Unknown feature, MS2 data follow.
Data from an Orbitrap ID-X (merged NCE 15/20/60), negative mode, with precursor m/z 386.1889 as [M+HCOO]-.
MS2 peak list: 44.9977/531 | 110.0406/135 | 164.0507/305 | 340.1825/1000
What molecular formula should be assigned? C20H24FN3O
Proposed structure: Cc1ccccc1N1CCN(CCC(=O)Nc2ccc(F)cc2)CC1
